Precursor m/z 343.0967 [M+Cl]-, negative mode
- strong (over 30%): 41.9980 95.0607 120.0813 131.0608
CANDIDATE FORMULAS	C17H16N4O2 (-0.1 ppm), C13H21FO7 (+0.5 ppm), C10H13FN10O (+4.9 ppm); 20 CHNOPSFCl formulas within 5 ppm
FORMULA	C17H16N4O2
FRAGMENTS	41.9980 CNO-
DIAGNOSTIC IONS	41.9980 = cyanate
GROUPS	amide; benzene ring; imidazole
SMILES	NC(=O)Cn1c(CNC(=O)c2ccccc2)nc2ccccc21
INSTRUMENT	Orbitrap ID-X
COLLISION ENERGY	NCE 60
